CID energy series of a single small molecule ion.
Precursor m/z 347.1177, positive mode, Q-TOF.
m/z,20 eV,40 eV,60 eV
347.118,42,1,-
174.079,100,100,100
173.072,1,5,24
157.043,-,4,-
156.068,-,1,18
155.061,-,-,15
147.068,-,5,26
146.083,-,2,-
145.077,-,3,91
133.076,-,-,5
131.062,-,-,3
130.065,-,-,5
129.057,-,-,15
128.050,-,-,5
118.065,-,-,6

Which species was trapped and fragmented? [M+H]+. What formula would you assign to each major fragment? 174.079 C10H10N2O+, 173.072 C10H9N2O+, 155.061 C10H7N2+, 145.077 C9H9N2+, 129.057 C9H7N+. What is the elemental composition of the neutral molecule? C16H18N4O3S. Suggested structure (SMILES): Cc1cc2cc(NS(=O)(=O)c3cn(C(C)C)cn3)ccc2[nH]c1=O.
